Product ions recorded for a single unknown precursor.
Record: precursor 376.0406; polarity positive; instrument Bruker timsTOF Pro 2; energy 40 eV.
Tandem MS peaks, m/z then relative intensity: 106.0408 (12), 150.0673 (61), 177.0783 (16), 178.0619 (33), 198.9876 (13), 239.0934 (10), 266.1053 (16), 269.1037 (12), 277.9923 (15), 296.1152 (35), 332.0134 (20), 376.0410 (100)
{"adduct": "[M+H]+", "formula": "C15H14BrN5O2", "smiles": "OCCn1cc(Nc2cc(Oc3ccccc3Br)ncn2)cn1", "name": "2-(4-{[6-(2-bromophenoxy)pyrimidin-4-yl]amino}-1H-pyrazol-1-yl)ethan-1-ol"}
